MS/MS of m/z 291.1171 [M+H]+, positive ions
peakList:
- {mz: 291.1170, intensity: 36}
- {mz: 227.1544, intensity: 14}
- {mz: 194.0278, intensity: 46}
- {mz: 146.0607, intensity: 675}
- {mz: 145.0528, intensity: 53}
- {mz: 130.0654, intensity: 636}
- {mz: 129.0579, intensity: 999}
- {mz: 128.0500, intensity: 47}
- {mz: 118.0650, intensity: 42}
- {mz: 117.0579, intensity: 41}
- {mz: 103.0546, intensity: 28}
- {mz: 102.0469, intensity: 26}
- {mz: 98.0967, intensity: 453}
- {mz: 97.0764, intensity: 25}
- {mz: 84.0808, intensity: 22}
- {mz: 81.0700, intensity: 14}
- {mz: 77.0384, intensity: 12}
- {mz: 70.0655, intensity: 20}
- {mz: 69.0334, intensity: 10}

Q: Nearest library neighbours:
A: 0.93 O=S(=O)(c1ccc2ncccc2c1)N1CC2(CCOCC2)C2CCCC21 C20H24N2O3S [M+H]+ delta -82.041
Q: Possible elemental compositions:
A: C7H20ClFN6OS (+2.2 ppm), C15H18N2O2S (+3.2 ppm), C7H14F4N6O2 (-5.6 ppm), C8H21ClFN4O2P (+8.1 ppm), C16H19O3P (+9.1 ppm); 38 CHNOPSFCl formulas within 10 ppm
Q: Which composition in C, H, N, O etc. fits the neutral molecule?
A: C15H18N2O2S
Q: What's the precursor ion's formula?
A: C15H19N2O2S+
Q: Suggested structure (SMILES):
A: CC1CCCN(S(=O)(=O)c2ccc3ncccc3c2)C1
Q: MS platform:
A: Bruker timsTOF Pro 2
Q: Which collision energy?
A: 40 eV
Q: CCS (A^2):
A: 171.4
